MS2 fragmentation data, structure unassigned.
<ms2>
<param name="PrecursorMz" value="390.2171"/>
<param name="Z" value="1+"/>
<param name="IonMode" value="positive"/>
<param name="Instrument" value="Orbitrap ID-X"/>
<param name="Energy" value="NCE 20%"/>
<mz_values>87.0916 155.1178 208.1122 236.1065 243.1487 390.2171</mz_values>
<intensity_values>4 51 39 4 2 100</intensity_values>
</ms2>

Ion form [M+H]+; neutral M computed as 390.2171 - 1.0073 = 389.2098.
Neutral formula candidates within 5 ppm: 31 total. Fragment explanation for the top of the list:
C14H25F2N9O2 -0.3 ppm, 100%
C24H27N3O2 -1.3 ppm, 100%
C17H24FN9O +2.7 ppm, 100%
Tied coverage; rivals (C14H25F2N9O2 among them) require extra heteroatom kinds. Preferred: C24H27N3O2, -1.3 ppm, RDBE 13.
Interpreting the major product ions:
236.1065 C16H14NO+, loss of C8H14N2O
208.1122 C15H14N+, loss of C9H14N2O2
155.1178 C8H15N2O+, loss of C16H13NO
87.0916 C4H11N2+, loss of C20H17NO2
What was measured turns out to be O=C(C1CC1)N1CCN(C(=O)C(c2ccccc2)N2CCc3ccccc32)CC1, i.e. C24H27N3O2.
